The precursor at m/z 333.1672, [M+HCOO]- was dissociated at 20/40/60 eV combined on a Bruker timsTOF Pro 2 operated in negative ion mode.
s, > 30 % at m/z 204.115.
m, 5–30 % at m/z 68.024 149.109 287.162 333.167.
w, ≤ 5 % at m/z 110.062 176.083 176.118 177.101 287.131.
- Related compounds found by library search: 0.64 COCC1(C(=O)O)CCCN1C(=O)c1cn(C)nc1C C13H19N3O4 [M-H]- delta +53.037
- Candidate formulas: C14H28N2S2 (-1.4 ppm), C13H24N2O5 (+1.6 ppm), C14H20N6O (-3.0 ppm), C11H21FN6O2 (-7.0 ppm); 12 CHNOPSFCl formulas within 10 ppm
- Neutral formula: C14H20N6O
- What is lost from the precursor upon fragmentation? CH2O2 (formic acid from the adduct) to 287.162
- What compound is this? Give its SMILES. c1(C(C)C)nccc(N2CCC(O)(Cn3ccnn3)C2)n1
